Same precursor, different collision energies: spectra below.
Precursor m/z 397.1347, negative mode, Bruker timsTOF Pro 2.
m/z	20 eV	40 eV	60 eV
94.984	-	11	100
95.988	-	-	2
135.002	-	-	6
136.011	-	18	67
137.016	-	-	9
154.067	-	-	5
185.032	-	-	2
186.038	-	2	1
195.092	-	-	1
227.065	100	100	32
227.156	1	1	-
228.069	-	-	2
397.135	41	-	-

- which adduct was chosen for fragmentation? [M-H]-
- Main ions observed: 227.065 C13H11N2S-; 136.011 C6H4N2S-
- State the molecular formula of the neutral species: C20H22N4O3S
- Tentative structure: COC(=O)N1CCC(NC(=O)c2cc3c(C)nn(-c4ccccc4C)c3s2)C1
